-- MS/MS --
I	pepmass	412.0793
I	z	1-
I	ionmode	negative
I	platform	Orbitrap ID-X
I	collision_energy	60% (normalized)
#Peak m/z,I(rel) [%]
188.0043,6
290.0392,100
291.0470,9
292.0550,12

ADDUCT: [M-H]-
FORMULA: C20H19N3O3S2
GROUPS: sulfone, phenol, aniline nitrogen, benzene ring, pyridine, thiazole
SMILES: CC(C)(C)S(=O)(=O)c1cc2c(Nc3ccc4scnc4c3)ccnc2cc1O
